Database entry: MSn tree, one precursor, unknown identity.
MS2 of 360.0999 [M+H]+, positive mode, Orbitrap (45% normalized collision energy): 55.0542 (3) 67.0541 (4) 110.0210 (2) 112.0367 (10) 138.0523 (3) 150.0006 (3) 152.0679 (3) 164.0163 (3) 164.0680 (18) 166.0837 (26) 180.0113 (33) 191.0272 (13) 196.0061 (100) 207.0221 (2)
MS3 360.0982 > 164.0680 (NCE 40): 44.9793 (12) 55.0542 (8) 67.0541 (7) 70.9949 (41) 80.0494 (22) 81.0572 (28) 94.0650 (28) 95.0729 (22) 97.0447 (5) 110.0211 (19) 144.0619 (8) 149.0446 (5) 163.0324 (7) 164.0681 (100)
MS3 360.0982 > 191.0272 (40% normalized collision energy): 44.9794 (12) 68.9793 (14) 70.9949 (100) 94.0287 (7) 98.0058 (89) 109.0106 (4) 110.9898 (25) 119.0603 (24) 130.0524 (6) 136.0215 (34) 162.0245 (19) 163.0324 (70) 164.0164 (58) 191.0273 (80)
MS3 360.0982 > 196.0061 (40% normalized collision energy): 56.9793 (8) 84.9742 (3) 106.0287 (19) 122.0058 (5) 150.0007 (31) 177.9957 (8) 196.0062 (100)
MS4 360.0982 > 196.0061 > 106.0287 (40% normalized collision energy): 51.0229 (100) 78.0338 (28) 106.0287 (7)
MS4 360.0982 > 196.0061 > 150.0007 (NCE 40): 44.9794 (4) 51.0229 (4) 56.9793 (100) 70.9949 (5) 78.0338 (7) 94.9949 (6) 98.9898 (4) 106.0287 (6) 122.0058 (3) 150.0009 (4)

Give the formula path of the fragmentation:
C15H17F3N3O2S+ -(C8H8N2O2S)-> C7H9F3N+
C15H17F3N3O2S+ -(C6H10F3NO)-> C9H7N2OS+
formula	C15H16F3N3O2S
smiles	O=C(NCC1CCN(CC(F)(F)F)C1)c1csc(-c2ccoc2)n1
name	2-(furan-3-yl)-N-{[1-(2,2,2-trifluoroethyl)pyrrolidin-3-yl]methyl}-1,3-thiazole-4-carboxamide
